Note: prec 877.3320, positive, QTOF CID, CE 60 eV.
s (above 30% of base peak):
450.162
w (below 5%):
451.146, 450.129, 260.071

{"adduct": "[2M+Na]+", "neutral_mass": "427.1719", "formula": "C20H24F3N3O4", "precursor_ion": "C40H48F6N6NaO8+", "smiles": "O=C(NCC1CCC2(CCC2)O1)NC1CCN(c2cccc(OC(F)(F)F)c2)C1=O", "name": "3-({5-oxaspiro[3.4]octan-6-yl}methyl)-1-{2-oxo-1-[3-(trifluoromethoxy)phenyl]pyrrolidin-3-yl}urea"}
